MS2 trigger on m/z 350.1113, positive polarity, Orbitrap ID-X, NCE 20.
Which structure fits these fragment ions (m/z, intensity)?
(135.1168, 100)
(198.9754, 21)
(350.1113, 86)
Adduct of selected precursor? [M+H]+
Formula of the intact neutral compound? C18H24BrNO
Ion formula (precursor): C18H25BrNO+
Fragment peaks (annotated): 198.9754 C8H8BrO+, 135.1168 C10H15+
Neutral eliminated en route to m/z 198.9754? C10H17N
Q: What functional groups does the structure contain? methoxy, secondary amine, benzene ring, aryl bromide
Which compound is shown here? ABMA
Assigned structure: COc1ccc(Br)cc1CNC12CC3CC(CC(C3)C1)C2
